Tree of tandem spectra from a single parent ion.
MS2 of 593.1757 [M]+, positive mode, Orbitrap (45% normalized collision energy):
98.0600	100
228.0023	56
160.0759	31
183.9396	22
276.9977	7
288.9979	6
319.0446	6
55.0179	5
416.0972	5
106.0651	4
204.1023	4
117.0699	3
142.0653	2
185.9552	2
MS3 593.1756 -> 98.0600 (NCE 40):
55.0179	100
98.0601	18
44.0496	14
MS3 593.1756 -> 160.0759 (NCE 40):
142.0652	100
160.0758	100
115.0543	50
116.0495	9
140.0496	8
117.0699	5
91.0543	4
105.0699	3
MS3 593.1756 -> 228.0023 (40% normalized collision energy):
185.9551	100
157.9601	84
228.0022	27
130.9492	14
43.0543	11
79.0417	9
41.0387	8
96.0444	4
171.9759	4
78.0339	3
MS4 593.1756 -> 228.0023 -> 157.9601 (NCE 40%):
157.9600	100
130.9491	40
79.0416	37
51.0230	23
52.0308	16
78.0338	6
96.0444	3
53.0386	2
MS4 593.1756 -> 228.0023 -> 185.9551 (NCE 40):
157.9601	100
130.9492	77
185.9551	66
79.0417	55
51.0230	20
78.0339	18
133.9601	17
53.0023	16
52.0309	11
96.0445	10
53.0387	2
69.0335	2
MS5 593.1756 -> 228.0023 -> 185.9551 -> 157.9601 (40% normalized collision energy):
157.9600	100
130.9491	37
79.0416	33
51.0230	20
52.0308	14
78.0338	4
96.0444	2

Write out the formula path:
C30H34BrN4O4+ -(C25H26BrN3O3)-> C5H8NO+
C30H34BrN4O4+ -(C20H24BrN3O3)-> C10H10NO+
C30H34BrN4O4+ -(C21H23N3O3)-> C9H11BrNO+ -(C4H6O)-> C5H5BrN+
C30H34BrN4O4+ -(C21H23N3O3)-> C9H11BrNO+ -(C3H6)-> C6H5BrNO+ -(CO)-> C5H5BrN+
1. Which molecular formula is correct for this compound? C30H34BrN4O4+
2. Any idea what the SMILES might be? c1(N(CCC(=O)NCCOC(=O)N2CCc3ccccc3C2)C(=O)c2cc(Br)c[n+](CCC)c2)ccccc1
